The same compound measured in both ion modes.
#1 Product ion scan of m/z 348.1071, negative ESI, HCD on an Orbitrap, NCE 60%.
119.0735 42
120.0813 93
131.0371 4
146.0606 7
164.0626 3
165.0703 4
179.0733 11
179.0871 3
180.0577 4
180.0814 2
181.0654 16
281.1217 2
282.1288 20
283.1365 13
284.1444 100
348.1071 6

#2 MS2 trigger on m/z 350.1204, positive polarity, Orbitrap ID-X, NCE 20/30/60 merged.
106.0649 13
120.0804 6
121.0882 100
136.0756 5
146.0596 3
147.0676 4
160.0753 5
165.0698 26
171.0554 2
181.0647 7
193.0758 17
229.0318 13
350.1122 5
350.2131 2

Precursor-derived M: 349.1144 from 348.1071 as [M-H]-; 349.1131 from 350.1204 as [M+H]+.
1. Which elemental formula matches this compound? C21H19NO2S
2. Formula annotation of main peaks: from the [M+H]+ precursor, 229.0318 C13H9O2S+, 165.0698 C13H9+, 121.0882 C8H11N+, 120.0804 C8H10N+, 106.0649 C7H8N+
3. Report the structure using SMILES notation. Cc1cc(C)cc(NS(=O)(=O)c2ccc3c(c2)Cc2ccccc2-3)c1
